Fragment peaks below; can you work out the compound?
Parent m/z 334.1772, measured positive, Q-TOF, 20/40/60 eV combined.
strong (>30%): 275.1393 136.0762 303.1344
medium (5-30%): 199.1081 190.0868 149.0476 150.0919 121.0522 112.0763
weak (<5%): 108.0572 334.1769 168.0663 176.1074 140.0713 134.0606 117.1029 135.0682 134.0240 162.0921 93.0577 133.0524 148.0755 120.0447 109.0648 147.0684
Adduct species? [M+H]+. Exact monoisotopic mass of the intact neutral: 333.1689. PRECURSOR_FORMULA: C17H24N3O4+. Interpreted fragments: 303.1344 C16H19N2O4+, 275.1393 C15H19N2O3+, 199.1081 C9H15N2O3+, 190.0868 C11H12NO2+, 136.0762 C8H10NO+. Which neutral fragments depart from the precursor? CH5N (methylamine) to 303.1344. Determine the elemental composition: C17H23N3O4. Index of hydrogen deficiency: 8. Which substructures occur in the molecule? amide; lactam; methoxy; benzene ring. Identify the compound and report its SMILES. CCN(CC(=O)NC)C(=O)C1CC(=O)N(c2ccc(OC)cc2)C1. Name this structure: 2-{N-ethyl-1-[1-(4-methoxyphenyl)-5-oxopyrrolidin-3-yl]formamido}-N-methylacetamide.
